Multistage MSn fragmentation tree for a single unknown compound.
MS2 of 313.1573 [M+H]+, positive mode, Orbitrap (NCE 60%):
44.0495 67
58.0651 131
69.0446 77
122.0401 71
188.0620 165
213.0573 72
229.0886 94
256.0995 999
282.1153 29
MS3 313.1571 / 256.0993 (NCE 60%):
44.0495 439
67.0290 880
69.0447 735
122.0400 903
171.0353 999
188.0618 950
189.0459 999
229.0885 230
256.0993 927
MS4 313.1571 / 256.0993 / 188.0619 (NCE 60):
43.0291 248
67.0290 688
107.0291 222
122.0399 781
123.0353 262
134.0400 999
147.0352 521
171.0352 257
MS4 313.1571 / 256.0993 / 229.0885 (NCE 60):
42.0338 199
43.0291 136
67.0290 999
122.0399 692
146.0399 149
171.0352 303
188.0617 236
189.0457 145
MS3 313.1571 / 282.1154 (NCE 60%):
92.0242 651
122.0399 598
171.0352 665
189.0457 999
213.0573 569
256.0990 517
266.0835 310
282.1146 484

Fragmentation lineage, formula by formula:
C16H18FN6+, minus C3H7N gives C13H11FN5+, minus C3H4N2 gives C10H7FN3+
C16H18FN6+, minus C3H7N gives C13H11FN5+, minus CHN gives C12H10FN4+
C16H18FN6+, minus CH5N gives C15H13FN5+
Formula: C16H17FN6
Smiles: C1CN(c2nc(N)c(C#N)c(-c3ccc(F)cc3)n2)CCN1C
